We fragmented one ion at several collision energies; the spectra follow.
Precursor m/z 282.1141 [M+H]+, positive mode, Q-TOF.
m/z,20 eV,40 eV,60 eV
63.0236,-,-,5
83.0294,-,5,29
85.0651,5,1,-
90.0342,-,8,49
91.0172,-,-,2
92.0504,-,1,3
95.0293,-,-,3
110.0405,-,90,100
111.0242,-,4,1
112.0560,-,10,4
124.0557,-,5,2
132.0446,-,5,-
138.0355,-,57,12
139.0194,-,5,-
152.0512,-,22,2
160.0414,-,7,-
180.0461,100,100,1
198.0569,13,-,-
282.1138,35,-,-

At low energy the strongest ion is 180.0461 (C9H7FNO2+), but at high energy 110.0405 (C6H5FN+) outgrows it.
Question: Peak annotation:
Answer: 198.0569 C9H9FNO3+, 180.0461 C9H7FNO2+, 152.0512 C8H7FNO+, 138.0355 C7H5FNO+, 110.0405 C6H5FN+, 90.0342 C6H4N+
Question: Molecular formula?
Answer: C14H16FNO4
Question: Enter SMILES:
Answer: CC(=O)Nc1cc(C(=O)OCC2(C)COC2)ccc1F
Question: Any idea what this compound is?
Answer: (3-methyloxetan-3-yl)methyl 3-acetamido-4-fluorobenzoate
